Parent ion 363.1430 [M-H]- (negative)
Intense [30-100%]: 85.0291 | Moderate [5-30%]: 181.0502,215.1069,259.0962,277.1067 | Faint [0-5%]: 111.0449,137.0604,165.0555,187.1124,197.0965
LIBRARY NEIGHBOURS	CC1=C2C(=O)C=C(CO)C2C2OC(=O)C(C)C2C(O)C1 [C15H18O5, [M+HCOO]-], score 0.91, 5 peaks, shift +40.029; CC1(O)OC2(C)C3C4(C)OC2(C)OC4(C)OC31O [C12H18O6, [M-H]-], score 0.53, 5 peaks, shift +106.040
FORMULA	C19H24O7
FRAGMENTS	277.1067 C15H17O5-; 259.0962 C15H15O4-; 215.1069 C14H15O2-; 197.0965 C14H13O-; 85.0291 C4H5O2-
GROUPS	ester, lactone, ketone, alcohol
SMILES	C=C(C)C(=O)OC1CC(C)(O)C(=O)CC(O)C(C)=CC2OC(=O)C(=C)C21
INSTRUMENT	Orbitrap ID-X
COLLISION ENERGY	NCE 20
